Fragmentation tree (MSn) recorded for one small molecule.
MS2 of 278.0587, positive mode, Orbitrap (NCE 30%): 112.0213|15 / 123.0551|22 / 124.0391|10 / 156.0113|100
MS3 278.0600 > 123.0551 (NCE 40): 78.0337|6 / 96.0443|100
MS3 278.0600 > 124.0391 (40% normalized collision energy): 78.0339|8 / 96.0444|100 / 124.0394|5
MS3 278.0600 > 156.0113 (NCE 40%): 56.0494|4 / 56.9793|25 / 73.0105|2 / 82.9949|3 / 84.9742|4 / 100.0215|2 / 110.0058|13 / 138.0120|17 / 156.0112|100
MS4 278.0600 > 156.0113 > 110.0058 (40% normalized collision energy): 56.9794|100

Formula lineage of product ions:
C12H12N3O3S+ -(C6H5NO2S)-> C6H7N2O+
C12H12N3O3S+ -(C6H6N2O)-> C6H6NO2S+ -(CH2O2)-> C5H4NS+
Note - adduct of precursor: [M+H]+. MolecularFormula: C12H11N3O3S. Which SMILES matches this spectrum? O=C(O)c1csc(CCNC(=O)c2ccccn2)n1.
